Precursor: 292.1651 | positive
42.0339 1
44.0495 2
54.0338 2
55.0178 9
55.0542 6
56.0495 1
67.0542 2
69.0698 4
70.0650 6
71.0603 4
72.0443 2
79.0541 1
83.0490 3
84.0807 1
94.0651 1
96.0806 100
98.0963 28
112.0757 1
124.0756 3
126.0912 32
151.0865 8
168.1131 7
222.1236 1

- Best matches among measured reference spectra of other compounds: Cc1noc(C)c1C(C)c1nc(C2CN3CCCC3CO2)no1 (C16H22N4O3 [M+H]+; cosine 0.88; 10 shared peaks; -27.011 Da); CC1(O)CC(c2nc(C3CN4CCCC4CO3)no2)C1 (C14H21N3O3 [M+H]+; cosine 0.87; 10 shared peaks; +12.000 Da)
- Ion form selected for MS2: [M+H]+
- Molecular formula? C15H21N3O3
- What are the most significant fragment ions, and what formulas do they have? 126.0912 C7H12NO+; 98.0963 C6H12N+; 96.0806 C6H10N+
- Telltale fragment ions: 70.0650 = pyrrolinium (proline/pyrrolidine immonium)
- Identify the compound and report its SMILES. C1CC2COC(c3noc(C4CC45CCOC5)n3)CN2C1
- Instrument: Orbitrap ID-X
- Collision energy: NCE 60%
